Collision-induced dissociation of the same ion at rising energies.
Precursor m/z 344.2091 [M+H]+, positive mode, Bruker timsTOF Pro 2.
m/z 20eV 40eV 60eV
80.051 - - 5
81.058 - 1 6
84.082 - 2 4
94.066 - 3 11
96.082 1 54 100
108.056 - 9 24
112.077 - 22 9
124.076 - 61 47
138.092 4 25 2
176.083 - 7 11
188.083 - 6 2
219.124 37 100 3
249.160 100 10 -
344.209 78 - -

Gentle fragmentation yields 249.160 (C14H21N2O2+) as the main ion, while stronger fragmentation makes 96.082 (C6H10N+) the main ion.
FRAGMENTS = 249.160 C14H21N2O2+; 219.124 C11H15N4O+; 176.083 C9H10N3O+; 138.092 C8H12NO+; 124.076 C7H10NO+; 112.077 C6H10NO+; 108.056 C5H6N3+; 96.082 C6H10N+
FORMULA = C18H25N5O2
SMILES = O=C(Nc1ncccn1)C1CCN(Cc2ncc(C(C)(C)C)o2)CC1
